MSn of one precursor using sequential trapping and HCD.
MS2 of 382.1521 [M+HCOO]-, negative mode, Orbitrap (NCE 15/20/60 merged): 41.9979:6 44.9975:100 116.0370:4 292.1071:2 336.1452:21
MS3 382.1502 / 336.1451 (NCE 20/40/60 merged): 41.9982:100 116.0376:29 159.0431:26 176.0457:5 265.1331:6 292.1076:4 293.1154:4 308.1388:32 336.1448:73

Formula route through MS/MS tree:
C19H20N5O4-, minus CH2O2 gives C18H18N5O2-
FORMULA	C18H19N5O2
SMILES	CC(C)(C)c1ccc(Oc2nnnn2-c2ccc(C(N)=O)cc2)cc1
